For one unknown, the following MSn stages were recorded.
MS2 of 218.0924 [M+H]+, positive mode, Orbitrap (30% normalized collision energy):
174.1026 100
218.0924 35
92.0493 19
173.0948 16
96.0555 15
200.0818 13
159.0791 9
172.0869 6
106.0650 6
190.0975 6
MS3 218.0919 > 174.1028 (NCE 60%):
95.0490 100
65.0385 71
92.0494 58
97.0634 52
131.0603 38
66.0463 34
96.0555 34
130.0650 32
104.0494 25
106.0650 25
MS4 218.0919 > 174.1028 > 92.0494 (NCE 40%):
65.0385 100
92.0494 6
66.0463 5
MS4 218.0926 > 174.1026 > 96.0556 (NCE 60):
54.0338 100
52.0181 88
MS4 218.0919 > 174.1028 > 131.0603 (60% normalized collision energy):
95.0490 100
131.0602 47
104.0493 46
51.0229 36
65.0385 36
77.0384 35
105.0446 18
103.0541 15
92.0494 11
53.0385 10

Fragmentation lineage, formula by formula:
C11H12N3O2+ -(CO2)-> C10H12N3+ -(C4H6N2)-> C6H6N+
C11H12N3O2+ -(CO2)-> C10H12N3+ -(C6H6)-> C4H6N3+
C11H12N3O2+ -(CO2)-> C10H12N3+ -(C2H5N)-> C8H7N2+
Neutral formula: C11H11N3O2
Output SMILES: c1(C(=O)O)ccc(Nc2ccn(C)n2)cc1
